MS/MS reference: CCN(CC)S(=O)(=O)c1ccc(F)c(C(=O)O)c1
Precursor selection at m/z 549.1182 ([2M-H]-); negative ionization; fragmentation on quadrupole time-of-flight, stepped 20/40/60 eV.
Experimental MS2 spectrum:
dominant | 230.066 [C10H13FNO2S-]
intermediate | 136.044 [C4H10NO2S-] / 110.016
CCS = 211.3
